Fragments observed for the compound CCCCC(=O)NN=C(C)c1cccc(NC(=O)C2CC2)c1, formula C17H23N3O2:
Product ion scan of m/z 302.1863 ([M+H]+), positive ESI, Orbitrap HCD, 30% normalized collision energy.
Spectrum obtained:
abundant: 218.1287 [C12H16N3O+]; 201.1021 [C12H13N2O+]. less abundant: 58.0650 [C3H8N+]. low abundance: 122.0961; 57.0698 [C4H9+].
